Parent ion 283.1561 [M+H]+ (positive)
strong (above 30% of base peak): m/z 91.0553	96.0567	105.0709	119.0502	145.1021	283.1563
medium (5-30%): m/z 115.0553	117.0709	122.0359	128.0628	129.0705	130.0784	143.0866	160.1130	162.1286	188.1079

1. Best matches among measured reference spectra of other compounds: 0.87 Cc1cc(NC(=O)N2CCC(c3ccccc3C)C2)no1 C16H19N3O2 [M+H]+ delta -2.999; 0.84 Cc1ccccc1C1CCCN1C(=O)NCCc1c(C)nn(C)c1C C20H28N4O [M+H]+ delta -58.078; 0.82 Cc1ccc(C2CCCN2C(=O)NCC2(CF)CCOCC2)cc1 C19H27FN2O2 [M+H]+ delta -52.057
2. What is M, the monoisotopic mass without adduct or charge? 282.1481
3. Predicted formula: C16H18N4O
4. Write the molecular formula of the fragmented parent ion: C16H19N4O+
5. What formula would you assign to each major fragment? 145.1021 C11H13+; 96.0567 C4H6N3+; 91.0553 C7H7+
6. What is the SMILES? Cc1ccccc1C1CCCN1C(=O)Nc1ccncn1
7. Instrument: Bruker timsTOF Pro 2
8. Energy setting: 20/40/60 eV combined
9. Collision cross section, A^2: 169.0
